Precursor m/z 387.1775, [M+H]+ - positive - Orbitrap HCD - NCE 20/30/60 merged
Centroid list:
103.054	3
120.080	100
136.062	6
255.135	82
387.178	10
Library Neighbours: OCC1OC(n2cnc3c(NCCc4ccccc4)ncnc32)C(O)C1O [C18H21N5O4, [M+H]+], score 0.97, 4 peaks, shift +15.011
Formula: C18H22N6O4
Fragments: 255.135 C13H15N6+; 136.062 C5H6N5+; 120.080 C8H10N+
Class: Nucleosides, nucleotides, and analogues / Purine nucleosides
Name: APNEA
Smiles: Nc1ccc(CCNc2ncnc3c2ncn3C2OC(CO)C(O)C2O)cc1
